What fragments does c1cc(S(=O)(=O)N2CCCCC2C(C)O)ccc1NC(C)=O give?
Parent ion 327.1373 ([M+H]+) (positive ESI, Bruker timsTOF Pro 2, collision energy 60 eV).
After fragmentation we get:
# DOMINANT (over 30%)
92.050 108.045 84.081 65.039 112.113 93.034
# INTERMEDIATE (5 to 30%)
80.050 134.061 106.066 77.039 79.054 95.086
Collision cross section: 173.7
